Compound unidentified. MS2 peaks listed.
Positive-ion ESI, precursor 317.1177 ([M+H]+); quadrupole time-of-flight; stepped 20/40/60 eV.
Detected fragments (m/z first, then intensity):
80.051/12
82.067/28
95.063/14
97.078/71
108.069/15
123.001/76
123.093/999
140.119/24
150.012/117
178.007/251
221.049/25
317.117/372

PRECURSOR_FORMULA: C16H18ClN4O+
Formula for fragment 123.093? C7H11N2+
What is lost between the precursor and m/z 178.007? C7H13N3
MolecularFormula: C16H17ClN4O
Which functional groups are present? amide; benzene ring; indole; pyrazole; aryl chloride
Connectivity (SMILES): Cc1c(C(C)NC(=O)c2[nH]c3ccccc3c2Cl)cnn1C
